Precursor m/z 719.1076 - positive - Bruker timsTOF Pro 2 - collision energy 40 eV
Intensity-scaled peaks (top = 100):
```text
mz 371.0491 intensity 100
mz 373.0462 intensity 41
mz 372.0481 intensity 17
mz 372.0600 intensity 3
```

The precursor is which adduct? [2M+Na]+
State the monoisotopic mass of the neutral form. 348.0589
Give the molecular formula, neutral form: C16H11ClF2N4O
